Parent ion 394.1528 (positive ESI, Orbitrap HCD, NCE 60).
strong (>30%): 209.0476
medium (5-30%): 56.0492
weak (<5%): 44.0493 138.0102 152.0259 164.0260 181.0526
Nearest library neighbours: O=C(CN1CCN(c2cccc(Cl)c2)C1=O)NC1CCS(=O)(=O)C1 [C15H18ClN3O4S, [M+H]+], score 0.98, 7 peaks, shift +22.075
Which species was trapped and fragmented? [M+H]+
Q: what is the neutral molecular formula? C19H24ClN3O4
What's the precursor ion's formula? C19H25ClN3O4+
2D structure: CCOC(=O)C1CCCN(C(=O)CN2CCN(c3cccc(Cl)c3)C2=O)C1
